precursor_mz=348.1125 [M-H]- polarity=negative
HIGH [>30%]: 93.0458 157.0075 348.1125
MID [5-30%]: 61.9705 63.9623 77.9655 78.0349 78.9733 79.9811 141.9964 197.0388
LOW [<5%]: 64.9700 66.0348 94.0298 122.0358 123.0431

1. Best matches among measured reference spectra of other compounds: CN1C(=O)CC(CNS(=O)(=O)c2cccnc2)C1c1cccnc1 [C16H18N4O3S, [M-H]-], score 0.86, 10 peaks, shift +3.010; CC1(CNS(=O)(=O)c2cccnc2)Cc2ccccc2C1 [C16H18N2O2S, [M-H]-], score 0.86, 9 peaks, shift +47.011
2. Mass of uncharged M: 349.1209
3. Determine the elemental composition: C15H19N5O3S
4. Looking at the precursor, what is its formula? C15H18N5O3S-
5. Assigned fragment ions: 157.0075 C5H5N2O2S-, 93.0458 C5H5N2-, 78.9733 HNO2S-, 77.9655 NO2S-, 61.9705 NOS-
6. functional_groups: sulfonamide; pyridine; pyrrolidine
7. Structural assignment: CCOc1nccnc1N1CCC(NS(=O)(=O)c2cccnc2)C1
8. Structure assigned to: N-[1-(3-ETHOXYPYRAZIN-2-YL)PYRROLIDIN-3-YL]PYRIDINE-3-SULFONAMIDE
9. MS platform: Orbitrap ID-X, MSn scans merged into one pseudo-MS2
10. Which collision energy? stepped or merged NCE 20/40/45/60
